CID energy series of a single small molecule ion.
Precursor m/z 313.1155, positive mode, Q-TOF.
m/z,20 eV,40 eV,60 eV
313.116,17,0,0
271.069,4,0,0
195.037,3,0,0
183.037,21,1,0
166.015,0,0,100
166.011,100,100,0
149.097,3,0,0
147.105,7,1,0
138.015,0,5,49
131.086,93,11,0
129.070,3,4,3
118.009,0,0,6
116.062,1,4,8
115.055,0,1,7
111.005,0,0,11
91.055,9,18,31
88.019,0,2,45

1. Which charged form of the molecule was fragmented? [M+H]+
2. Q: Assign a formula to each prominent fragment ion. 183.037 C8H5F2N2O+, 166.011 C8H2F2NO+, 138.015 C7H2F2N+, 131.086 C10H11+, 111.005 C6HF2+
3. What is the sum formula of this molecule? C18H14F2N2O
4. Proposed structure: N#Cc1cc(F)c(C(=O)NC2(Cc3ccccc3)CC2)c(F)c1
